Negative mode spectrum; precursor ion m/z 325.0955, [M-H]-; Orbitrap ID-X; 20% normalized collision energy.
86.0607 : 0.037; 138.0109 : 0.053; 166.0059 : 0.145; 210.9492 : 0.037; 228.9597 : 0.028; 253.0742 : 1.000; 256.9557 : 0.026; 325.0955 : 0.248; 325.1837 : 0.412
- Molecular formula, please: C15H19ClN2O4
